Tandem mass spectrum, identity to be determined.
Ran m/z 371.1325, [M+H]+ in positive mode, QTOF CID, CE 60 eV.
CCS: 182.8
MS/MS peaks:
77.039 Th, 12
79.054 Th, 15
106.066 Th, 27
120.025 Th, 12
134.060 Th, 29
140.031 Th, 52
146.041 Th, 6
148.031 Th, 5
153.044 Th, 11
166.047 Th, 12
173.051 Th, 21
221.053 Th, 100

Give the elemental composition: C19H16F2N4O2
Putative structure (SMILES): Cc1cn(-c2c(F)cccc2F)nc1C(=O)NCc1cccc(C(N)=O)c1
